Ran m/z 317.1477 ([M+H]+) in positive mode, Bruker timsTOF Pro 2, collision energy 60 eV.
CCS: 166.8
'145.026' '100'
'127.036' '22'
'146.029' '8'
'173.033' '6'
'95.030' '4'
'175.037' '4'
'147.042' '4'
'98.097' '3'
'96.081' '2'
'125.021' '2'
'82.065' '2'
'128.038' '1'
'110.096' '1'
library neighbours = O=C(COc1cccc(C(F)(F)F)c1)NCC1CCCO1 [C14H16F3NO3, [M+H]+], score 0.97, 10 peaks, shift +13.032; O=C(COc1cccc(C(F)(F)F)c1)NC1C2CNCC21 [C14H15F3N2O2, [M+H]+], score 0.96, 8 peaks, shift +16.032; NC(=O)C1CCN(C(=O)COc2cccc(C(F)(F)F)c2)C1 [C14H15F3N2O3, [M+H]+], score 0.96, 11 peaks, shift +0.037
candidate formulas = C7H22Cl2N10 (-0.5 ppm), C15H19F3N2O2 (+1.8 ppm), C12H21ClN6O2 (-3.3 ppm), C13H24N4OS2 (+4.0 ppm), C18H18F2N2O (+5.4 ppm); 42 CHNOPSFCl formulas within 10 ppm
formula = C15H19F3N2O2
groups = amide, primary amine, benzene ring, piperidine, trifluoromethyl
smiles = C(=O)(COc1cccc(C(F)(F)F)c1)N1CCC(N)CC1C
